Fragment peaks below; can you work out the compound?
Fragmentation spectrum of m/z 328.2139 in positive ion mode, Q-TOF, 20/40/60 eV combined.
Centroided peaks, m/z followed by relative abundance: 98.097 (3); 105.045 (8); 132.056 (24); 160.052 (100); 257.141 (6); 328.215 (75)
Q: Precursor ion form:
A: [M+H]+
Q: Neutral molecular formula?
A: C18H25N5O
Q: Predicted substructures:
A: amide, tertiary amine, pyridine, piperidine, pyrrolidine, pyrazole
Q: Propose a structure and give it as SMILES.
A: Cc1[nH]nc2ncc(C(=O)N3CCC(CN4CCCC4)CC3)cc12
Q: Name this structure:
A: 1-{3-methyl-2H-pyrazolo[3,4-b]pyridine-5-carbonyl}-4-[(pyrrolidin-1-yl)methyl]piperidine
